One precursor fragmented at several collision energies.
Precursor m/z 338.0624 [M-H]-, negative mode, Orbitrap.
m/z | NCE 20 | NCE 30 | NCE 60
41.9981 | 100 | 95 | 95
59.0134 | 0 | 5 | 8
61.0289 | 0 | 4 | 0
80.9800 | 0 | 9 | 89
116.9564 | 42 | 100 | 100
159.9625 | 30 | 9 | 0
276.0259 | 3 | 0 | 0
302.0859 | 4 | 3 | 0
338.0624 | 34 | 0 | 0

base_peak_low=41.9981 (CNO-); base_peak_high=116.9564 (C4H2ClS-)
- Top-ranked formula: C16H18ClNO3S
- Connectivity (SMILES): Cc1ccc(C(CNC(=O)c2ccc(Cl)s2)OCCO)cc1
